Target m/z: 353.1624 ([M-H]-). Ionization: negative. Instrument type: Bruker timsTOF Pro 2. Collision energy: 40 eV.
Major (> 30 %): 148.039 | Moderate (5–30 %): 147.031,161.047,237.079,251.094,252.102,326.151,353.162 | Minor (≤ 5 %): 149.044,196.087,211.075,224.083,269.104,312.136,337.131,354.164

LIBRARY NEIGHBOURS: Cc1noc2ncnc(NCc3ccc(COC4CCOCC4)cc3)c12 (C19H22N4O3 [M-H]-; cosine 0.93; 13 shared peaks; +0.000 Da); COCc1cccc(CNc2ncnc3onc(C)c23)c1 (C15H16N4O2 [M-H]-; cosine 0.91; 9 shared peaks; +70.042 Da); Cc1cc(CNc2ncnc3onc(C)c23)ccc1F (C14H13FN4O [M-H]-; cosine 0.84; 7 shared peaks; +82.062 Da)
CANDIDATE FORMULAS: C19H22N4O3 (+1.4 ppm), C12H19FN10O2 (+5.7 ppm), C14H28F2N4S2 (-7.5 ppm), C15H18N10O (+9.0 ppm); 54 CHNOPSFCl formulas within 10 ppm
FORMULA: C19H22N4O3
FRAGMENTS: 326.151 C18H20N3O3-; 251.094 C14H11N4O-; 161.047 C7H5N4O-
NEUTRAL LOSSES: CHN (hydrogen cyanide) to 326.151
GROUPS: benzene ring; pyrimidine
SMILES: C1COCCC1OCc1cccc(CNc2ncnc3onc(C)c23)c1
